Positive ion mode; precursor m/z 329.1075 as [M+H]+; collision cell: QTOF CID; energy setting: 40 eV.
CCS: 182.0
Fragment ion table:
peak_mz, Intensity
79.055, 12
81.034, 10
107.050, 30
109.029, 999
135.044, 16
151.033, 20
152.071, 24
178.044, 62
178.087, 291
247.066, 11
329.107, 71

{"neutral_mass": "328.0994", "precursor_ion": "C16H17N4O2S+", "fragments": "178.087 C10H12NO2+; 178.044 C8H8N3S+; 109.029 C6H5O2+", "formula": "C16H16N4O2S", "rdbe": "11", "groups": "amide; aniline nitrogen; pyridine; piperazine; furan; thiazole", "smiles": "Cc1ccoc1C(=O)N1CCN(c2nc3cccnc3s2)CC1"}
